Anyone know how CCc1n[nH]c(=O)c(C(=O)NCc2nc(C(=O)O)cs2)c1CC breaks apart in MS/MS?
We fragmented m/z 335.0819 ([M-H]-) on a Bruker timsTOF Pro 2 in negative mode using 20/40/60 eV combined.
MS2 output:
mz,intensity
113.018,100
291.092,15
138.997,8
335.081,6
97.994,3
Collision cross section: 190.4
